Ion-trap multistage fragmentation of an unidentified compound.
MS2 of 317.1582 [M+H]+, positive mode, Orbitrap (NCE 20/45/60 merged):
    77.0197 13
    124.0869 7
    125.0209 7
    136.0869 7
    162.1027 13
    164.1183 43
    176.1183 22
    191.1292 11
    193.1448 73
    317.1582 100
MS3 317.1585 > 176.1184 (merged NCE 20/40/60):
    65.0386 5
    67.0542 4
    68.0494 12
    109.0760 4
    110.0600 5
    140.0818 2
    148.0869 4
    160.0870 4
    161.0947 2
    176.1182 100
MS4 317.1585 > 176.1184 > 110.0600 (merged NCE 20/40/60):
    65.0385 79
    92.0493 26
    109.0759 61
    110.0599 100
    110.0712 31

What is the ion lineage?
C14H20F3N4O+ -(C4H6F3NO)-> C10H14N3+
FORMULA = C14H19F3N4O
SMILES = O=C(CCC(F)(F)F)N1CCCC(c2n[nH]c(C3CC3)n2)C1
